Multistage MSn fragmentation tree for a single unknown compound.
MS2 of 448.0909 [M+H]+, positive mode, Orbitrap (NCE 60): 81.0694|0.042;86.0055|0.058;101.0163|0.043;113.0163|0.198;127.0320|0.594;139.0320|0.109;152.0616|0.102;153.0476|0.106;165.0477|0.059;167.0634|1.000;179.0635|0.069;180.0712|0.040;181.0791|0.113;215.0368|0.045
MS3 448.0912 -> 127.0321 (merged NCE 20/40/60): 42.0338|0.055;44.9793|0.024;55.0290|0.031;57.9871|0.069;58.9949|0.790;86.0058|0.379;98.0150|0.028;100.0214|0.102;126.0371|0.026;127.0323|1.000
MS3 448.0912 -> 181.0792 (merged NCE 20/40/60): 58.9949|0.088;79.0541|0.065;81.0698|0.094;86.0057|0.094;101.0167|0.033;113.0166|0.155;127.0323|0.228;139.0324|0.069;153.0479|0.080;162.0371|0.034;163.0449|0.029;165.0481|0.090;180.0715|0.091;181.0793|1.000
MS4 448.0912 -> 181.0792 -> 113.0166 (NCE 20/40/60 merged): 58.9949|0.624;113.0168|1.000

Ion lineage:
C21H23ClN3O2S2+ -(C16H16ClNO2S)-> C5H7N2S+
C21H23ClN3O2S2+ -(C12H10ClNO2S)-> C9H13N2S+ -(C5H8)-> C4H5N2S+
Neutral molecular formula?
C21H22ClN3O2S2
Structural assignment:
O=S(=O)(NCC1CCCN(c2nccs2)C1)c1cccc(-c2ccc(Cl)cc2)c1
